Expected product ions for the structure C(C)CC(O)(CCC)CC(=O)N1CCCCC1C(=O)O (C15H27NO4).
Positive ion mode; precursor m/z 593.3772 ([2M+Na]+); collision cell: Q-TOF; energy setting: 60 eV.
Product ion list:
	84.082 : 3
	106.062 : 11
	152.068 : 54
	179.105 : 29
	194.079 : 4
	197.115 : 100
	308.183 : 42
